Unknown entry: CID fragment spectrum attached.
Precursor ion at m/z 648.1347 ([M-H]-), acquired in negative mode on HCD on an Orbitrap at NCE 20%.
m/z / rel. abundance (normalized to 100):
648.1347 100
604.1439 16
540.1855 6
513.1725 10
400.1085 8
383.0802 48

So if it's [M-H]-, the molecule itself is 648.1347 + 1.0073 = 649.1420 Da.
My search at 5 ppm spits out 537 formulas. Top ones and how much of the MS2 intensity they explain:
C24H30F2N5O10PS +0.1 ppm, 100%
C26H27F3N9O2PS2 +0.1 ppm, 100%
C28H25FN9O5PS -0.2 ppm, 100%
C28H30F6N3O2PS2 -0.2 ppm, 100%
C31H25F2N5O7S -3.5 ppm, 100%
Candidate C31H25F2N5O7S preferred (-3.5 ppm, RDBE 21); candidates such as C24H30F2N5O10PS achieve the same coverage only with more heteroatom kinds.
The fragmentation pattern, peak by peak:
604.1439 C30H24F2N5O5S-, loss of carbon dioxide (CO2)
400.1085 C18H18N5O4S-, loss of C13H6F2O3
Cleavage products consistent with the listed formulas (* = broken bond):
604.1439 *c1cc(Nc2c(S(=O)(=O)NC3CC3)cnc3cc(-c4cnc(OC)nc4OC)ccc23)cc(Oc2cc(F)cc(F)c2)c1
400.1085 *Nc1c(S(=O)(=O)NC2CC2)cnc2cc(-c3cnc(OC)nc3OC)ccc12
Spectrum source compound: COc1ncc(-c2ccc3c(Nc4cc(Oc5cc(F)cc(F)c5)cc(C(=O)O)c4)c(S(=O)(=O)NC4CC4)cnc3c2)c(OC)n1, C31H25F2N5O7S.
